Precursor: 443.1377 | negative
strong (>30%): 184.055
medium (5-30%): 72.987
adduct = [M-H]-
neutral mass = 444.1443
formula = C19H23F3N4O3S
groups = alcohol, urea, benzene ring, trifluoromethyl
smiles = C1CC(c2nnc(NC(=O)NCC(CO)Cc3ccccc3C(F)(F)F)s2)CCO1
instrument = Bruker timsTOF Pro 2
collision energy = 40 eV
ccs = 211.0
